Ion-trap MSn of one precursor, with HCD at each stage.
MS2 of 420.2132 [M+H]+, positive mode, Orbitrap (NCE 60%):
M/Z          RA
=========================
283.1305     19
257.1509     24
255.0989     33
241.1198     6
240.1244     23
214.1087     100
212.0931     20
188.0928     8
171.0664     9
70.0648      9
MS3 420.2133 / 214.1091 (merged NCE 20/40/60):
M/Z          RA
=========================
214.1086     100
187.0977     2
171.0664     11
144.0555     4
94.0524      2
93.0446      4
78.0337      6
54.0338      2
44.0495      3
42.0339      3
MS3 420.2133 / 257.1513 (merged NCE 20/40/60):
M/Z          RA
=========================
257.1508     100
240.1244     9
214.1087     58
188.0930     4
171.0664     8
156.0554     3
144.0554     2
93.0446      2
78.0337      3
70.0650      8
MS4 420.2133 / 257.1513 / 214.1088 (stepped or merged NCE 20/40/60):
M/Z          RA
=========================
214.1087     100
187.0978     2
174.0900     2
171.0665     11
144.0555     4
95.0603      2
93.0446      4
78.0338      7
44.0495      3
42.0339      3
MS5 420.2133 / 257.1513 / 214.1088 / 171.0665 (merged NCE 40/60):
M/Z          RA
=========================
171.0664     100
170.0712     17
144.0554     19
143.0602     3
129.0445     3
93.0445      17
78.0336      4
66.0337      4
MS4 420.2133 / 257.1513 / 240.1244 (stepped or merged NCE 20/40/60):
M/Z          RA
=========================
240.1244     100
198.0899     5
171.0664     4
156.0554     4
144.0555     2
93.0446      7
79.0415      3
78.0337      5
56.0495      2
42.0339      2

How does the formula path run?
C22H26N7O2+, minus C11H14N2O2 gives C11H12N5+
C22H26N7O2+, minus C9H9NO2 gives C13H17N6+, minus C2H5N gives C11H12N5+, minus C2H5N gives C9H7N4+
C22H26N7O2+, minus C9H9NO2 gives C13H17N6+, minus H3N gives C13H14N5+
FORMULA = C22H25N7O2
SMILES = CCOc1ccccc1NC(=O)N1CCN(c2ccc(Nc3cccnc3)nn2)CC1
